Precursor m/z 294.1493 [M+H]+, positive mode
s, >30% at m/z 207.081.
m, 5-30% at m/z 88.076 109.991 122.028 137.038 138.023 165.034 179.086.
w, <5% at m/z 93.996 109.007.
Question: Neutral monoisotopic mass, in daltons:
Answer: 293.1409
Question: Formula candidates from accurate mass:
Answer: C16H20FNO3 (-2.4 ppm), C11H23N3O4S (+3.7 ppm), C14H20ClN5 (+4.4 ppm), C14H19F4NO (+6.0 ppm), C13H21F2NO4 (-6.3 ppm); 21 CHNOPSFCl formulas within 10 ppm
Question: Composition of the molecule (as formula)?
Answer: C11H23N3O4S
Question: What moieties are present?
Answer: amide; sulfonamide; morpholine
Question: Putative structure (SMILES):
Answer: CCN(CC(=O)NC(C)C)S(=O)(=O)N1CCOCC1
Question: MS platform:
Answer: Bruker timsTOF Pro 2
Question: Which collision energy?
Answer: 20/40/60 eV combined
